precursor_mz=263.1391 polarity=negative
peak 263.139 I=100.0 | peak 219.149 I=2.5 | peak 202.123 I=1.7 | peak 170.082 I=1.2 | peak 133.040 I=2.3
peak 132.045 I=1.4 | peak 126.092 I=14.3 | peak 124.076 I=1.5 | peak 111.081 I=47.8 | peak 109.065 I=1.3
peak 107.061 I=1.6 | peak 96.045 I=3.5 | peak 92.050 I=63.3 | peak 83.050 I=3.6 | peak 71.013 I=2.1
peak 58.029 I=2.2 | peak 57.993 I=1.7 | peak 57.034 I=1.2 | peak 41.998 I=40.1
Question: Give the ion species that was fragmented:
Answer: [M-H]-
Question: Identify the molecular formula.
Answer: C14H20N2O3
Question: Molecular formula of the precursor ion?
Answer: C14H19N2O3-
Question: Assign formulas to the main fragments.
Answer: 126.092 C7H12NO-; 111.081 C7H11O-; 96.045 C5H6NO-; 92.050 C6H6N-; 83.050 C5H7O-; 41.998 CNO-
Question: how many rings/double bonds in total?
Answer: 6
Question: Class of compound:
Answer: Benzenoids / Benzene and substituted derivatives
Question: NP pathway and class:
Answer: Amino acids and Peptides / Small peptides / Dipeptides
Question: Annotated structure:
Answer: O=C(CCCCCCC(=O)Nc1ccccc1)NO
Question: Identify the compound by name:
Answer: Vorinostat
Question: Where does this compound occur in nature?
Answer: Humicola fuscoatra
Question: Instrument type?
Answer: Orbitrap ID-X
Question: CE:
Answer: stepped or merged NCE 20/30/60
